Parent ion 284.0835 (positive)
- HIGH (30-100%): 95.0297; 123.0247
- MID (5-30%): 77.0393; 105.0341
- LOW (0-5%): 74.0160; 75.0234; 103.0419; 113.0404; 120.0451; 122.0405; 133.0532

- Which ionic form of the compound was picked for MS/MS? [M+H]+
- Exact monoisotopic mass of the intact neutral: 283.0757
- Which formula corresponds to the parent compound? C15H10FN3O2
- The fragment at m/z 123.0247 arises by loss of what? C8H7N3O
- Which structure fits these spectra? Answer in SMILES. O=C(Nc1nonc1-c1ccccc1)c1cccc(F)c1
- Library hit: 3-fluoro-N-(4-phenyl-1,2,5-oxadiazol-3-yl)benzamide
- Instrument: Bruker timsTOF Pro 2
- Collision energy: 40 eV
- Collision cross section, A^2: 160.0
